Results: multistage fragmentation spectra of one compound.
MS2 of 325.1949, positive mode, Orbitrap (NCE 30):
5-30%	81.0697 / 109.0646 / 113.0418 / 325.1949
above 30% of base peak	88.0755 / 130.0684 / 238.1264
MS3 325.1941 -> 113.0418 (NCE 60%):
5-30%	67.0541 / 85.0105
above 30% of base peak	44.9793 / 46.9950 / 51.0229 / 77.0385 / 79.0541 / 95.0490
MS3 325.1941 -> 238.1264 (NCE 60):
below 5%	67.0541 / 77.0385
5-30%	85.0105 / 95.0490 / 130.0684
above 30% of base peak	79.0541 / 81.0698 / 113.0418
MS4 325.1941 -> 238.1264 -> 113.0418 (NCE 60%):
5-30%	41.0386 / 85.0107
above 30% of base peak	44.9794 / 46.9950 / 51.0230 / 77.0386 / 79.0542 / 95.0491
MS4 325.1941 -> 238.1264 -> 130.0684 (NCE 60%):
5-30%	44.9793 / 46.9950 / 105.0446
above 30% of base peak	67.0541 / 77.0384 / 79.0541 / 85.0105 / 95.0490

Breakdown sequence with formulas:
C17H29N2O2S+ -(C11H20N2O2)-> C6H9S+
C17H29N2O2S+ -(C4H9NO)-> C13H20NOS+ -(C7H11NO)-> C6H9S+
C17H29N2O2S+ -(C4H9NO)-> C13H20NOS+ -(C7H8O)-> C6H12NS+
Question: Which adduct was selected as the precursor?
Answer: [M+H]+
Question: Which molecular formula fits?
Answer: C17H28N2O2S
Question: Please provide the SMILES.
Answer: C1CSCCC1(CNC(=O)C1CC=CCC1)N1CCOCC1
